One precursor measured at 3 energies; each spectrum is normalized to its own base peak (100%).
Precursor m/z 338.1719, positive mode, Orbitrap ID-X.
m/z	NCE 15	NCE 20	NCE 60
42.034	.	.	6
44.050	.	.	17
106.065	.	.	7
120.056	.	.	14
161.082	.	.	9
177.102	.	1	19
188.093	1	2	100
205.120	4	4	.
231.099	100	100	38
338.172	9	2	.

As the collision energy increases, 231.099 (C10H11N6O+) gives way to 188.093 (C9H10N5+) as the dominant ion.
- Adduct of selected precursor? [M+H]+
- Label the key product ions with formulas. 231.099 C10H11N6O+; 188.093 C9H10N5+; 177.102 C10H13N2O+; 120.056 C6H6N3+; 44.050 C2H6N+
- Proposed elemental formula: C17H19N7O
- Please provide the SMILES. Cc1ccc(NC(=O)NCCNc2ccc(-n3cccn3)nn2)cc1
